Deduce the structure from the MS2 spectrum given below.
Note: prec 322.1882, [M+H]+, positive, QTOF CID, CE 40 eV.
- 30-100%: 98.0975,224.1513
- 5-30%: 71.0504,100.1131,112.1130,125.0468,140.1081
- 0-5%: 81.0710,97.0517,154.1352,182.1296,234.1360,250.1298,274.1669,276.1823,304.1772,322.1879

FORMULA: C15H23N5O3
SMILES: O=C(Nc1ncn(CC(=O)N2CCCCCC2)n1)C1CCCO1
